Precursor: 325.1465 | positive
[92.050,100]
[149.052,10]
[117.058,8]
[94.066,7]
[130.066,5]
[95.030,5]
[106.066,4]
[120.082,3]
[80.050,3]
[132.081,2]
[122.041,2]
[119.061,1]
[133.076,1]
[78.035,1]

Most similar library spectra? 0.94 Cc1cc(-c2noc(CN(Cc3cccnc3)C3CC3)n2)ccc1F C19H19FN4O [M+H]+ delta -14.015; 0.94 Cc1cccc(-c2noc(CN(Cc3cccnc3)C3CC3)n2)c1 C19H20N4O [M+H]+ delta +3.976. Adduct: [M+H]+. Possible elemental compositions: C15H18F2N4O2 (-1.7 ppm), C18H17FN4O (+1.8 ppm), C7H20ClF3N8O (-2.6 ppm), C15H21FN4OS (-8.6 ppm); 45 CHNOPSFCl formulas within 10 ppm. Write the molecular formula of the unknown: C18H17FN4O. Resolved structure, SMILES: Fc1ccc(-c2noc(CN(Cc3cccnc3)C3CC3)n2)cc1. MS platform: Bruker timsTOF Pro 2. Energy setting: 60 eV. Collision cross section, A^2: 173.2.
